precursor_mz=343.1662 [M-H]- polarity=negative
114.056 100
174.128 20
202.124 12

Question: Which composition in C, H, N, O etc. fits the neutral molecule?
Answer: C19H24N2O4
Question: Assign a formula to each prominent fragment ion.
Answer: 202.124 C13H16NO-, 174.128 C12H16N-, 114.056 C5H8NO2-
Question: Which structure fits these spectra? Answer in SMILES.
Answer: CC(C)c1ccc(N2CCC(C(=O)N3CCC(C(=O)O)C3)C2=O)cc1
Question: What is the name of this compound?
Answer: 1-{2-oxo-1-[4-(propan-2-yl)phenyl]pyrrolidine-3-carbonyl}pyrrolidine-3-carboxylic acid
Question: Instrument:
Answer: Bruker timsTOF Pro 2
Question: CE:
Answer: 40 eV
Question: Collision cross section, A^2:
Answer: 206.1
